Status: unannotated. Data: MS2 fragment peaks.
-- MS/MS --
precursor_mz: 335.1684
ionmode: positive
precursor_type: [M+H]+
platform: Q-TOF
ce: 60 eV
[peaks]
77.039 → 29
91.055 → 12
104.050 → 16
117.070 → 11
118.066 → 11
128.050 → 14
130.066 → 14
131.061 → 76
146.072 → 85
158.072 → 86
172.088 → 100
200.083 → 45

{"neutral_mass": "334.1605", "precursor_ion": "C17H21F2N4O+", "fragments": "200.083 C11H10N3O+; 130.066 C6H9FNO+; 77.039 C6H5+", "formula": "C17H20F2N4O", "smiles": "O=C(CCc1nncn1-c1ccccc1)NCC1CCC(F)(F)C1", "name": "N-[(3,3-difluorocyclopentyl)methyl]-3-(4-phenyl-4H-1,2,4-triazol-3-yl)propanamide"}
